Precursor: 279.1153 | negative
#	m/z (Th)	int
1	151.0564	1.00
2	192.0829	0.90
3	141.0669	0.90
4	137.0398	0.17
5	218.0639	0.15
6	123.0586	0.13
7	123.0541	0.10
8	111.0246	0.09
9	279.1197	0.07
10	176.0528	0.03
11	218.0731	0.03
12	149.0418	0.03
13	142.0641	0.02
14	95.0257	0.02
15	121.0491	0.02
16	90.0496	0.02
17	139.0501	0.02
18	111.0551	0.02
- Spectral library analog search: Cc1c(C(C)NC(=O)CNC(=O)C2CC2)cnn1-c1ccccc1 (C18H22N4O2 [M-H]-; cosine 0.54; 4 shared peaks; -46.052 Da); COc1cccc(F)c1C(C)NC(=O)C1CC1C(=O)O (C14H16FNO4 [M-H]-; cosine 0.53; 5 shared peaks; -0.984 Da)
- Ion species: [M-H]-
- What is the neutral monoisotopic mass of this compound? 280.1223
- Deduce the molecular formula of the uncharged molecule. C14H17FN2O3
- How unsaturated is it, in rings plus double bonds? 7
- Substructure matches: alcohol; urea; benzene ring; furan; aryl fluoride
- Structure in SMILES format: Cc1c(C(C)NC(=O)NCCO)oc2ccc(F)cc12
- MS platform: Bruker timsTOF Pro 2
- Which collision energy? stepped 20/40/60 eV
- CCS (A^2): 160.0
